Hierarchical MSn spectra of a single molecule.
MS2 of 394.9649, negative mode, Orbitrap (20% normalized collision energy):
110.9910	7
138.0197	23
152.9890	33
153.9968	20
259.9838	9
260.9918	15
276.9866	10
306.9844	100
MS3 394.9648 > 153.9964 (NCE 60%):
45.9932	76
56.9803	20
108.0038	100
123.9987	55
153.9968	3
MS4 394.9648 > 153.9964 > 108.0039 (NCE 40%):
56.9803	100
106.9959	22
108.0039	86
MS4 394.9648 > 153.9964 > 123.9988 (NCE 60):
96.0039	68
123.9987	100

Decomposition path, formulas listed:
C14H7N2O8S2- -(C8H3NO6S)-> C6H4NO2S- -(NO2)-> C6H4S-
C14H7N2O8S2- -(C8H3NO6S)-> C6H4NO2S- -(NO)-> C6H4OS-
Name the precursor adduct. [M-H]-. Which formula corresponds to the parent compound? C14H8N2O8S2. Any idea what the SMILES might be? O=C(O)c1cc(SSc2ccc([N+](=O)[O-])c(C(=O)O)c2)ccc1[N+](=O)[O-].
